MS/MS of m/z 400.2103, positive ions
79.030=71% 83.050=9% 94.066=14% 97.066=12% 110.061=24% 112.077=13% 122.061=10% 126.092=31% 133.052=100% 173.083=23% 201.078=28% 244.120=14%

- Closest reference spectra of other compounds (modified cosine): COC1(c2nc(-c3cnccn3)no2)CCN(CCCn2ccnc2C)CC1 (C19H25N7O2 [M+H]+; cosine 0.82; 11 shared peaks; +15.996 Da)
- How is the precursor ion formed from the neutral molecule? [M+H]+
- What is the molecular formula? C19H25N7O3
- Elemental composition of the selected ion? C19H26N7O3+
- Structure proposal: COC1(c2nc(-c3cnccn3)no2)CCN(Cc2nc(C(C)(C)C)no2)CC1
- Identity: 2-(5-{1-[(3-tert-butyl-1,2,4-oxadiazol-5-yl)methyl]-4-methoxypiperidin-4-yl}-1,2,4-oxadiazol-3-yl)pyrazine
- Which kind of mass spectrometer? Bruker timsTOF Pro 2
- Collision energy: 60 eV
- CCS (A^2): 198.5
